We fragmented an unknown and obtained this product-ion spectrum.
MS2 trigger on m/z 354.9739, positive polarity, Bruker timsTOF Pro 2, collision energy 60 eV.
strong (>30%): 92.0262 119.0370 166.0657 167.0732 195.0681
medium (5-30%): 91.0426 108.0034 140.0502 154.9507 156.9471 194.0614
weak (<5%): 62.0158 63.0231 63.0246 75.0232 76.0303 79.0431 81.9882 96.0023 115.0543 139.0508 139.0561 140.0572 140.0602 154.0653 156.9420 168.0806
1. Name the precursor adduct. [M+H]+
2. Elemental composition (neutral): C13H11BrN2O3S
3. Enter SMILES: NC(=O)c1ccccc1NS(=O)(=O)c1ccccc1Br
